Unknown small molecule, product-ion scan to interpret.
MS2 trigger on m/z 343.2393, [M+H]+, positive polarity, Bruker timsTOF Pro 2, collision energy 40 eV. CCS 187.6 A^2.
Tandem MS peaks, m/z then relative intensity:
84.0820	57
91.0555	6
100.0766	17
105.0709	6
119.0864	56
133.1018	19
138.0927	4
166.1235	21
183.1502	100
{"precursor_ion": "C21H31N2O2+", "fragments": "183.1502 C10H19N2O+; 119.0864 C9H11+; 84.0820 C5H10N+", "diagnostic_ions": "91.0555 = benzyl/tropylium, 84.0820 = tetrahydropyridinium (piperidine type)", "formula": "C21H30N2O2", "smiles": "CCc1ccc(CCC(=O)N2CCC(N3CCCCC3=O)CC2)cc1"}
